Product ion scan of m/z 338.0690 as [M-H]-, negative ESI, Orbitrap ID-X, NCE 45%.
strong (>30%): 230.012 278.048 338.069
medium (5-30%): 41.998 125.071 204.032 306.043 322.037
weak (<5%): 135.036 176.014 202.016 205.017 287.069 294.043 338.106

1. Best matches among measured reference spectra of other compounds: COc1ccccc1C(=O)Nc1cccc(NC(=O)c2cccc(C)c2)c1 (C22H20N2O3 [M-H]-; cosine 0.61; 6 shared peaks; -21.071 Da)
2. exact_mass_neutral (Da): 339.0775
3. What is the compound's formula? C18H14ClN3O2
4. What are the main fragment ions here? 322.037 C17H9ClN3O2-; 306.043 C17H9ClN3O-; 287.069 C17H9N3O2-; 278.048 C16H9ClN3-; 230.012 C11H5ClN3O-; 204.032 C10H7ClN3-; 202.016 C10H5ClN3-; 41.998 CNO-
5. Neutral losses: CH4O (methanol) to 306.043
6. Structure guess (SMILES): COc1ccccc1C(=O)Nc1cnc(-c2ccc(Cl)cc2)nc1
